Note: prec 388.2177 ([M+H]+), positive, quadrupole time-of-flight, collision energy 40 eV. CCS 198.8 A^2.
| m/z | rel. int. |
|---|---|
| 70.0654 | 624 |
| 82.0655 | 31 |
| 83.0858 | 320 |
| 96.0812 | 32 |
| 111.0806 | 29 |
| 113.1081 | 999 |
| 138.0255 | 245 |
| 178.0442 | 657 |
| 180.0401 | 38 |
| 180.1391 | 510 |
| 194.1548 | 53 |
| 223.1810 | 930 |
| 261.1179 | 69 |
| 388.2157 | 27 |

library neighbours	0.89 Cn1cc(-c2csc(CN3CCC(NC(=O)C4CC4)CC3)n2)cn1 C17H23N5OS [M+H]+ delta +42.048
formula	C20H29N5OS
fragments	261.1179 C13H17N4S+; 223.1810 C13H23N2O+; 180.1391 C11H18NO+; 178.0442 C8H8N3S+; 138.0255 C6H6N2S+; 113.1081 C6H13N2+; 83.0858 C6H11+; 70.0654 C4H8N+
smiles	Cn1cc(-c2csc(CN3CCC(NC(=O)C4CCCCC4)CC3)n2)cn1
name	N-(1-{[4-(1-methyl-1H-pyrazol-4-yl)-1,3-thiazol-2-yl]methyl}piperidin-4-yl)cyclohexanecarboxamide
